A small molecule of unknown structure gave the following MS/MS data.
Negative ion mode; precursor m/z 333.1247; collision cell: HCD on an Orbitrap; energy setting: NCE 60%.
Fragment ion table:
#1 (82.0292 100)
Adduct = [M-H]-
Neutral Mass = 334.1317
Precursor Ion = C20H17N2O3-
Formula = C20H18N2O3
Rdbe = 13
Groups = ester, benzene ring, pyrimidine
Smiles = CC(=O)Oc1ccccc1-n1c(C)nc(=O)c(-c2ccccc2)c1C
Name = [2-(2,6-dimethyl-4-oxo-5-phenylpyrimidin-1-yl)phenyl] acetate
